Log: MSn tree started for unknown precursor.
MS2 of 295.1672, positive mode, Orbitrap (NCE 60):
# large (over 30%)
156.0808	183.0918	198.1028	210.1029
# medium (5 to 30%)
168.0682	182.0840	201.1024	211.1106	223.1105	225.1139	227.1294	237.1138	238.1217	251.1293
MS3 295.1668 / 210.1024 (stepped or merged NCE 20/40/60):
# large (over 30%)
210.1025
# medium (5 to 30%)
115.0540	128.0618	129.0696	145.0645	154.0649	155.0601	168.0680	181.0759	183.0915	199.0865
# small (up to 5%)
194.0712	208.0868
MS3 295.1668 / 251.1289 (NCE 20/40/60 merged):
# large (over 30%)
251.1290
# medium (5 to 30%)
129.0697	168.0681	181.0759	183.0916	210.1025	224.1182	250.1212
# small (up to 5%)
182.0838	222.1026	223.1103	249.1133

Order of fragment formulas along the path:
C16H19N6+, minus CH4N2 gives C15H15N4+
Adduct: [M+H]+
Formula: C16H18N6
Smiles: Cc1cc(-c2ccnc(Nc3cnn(C)c3)n2)ccc1CN
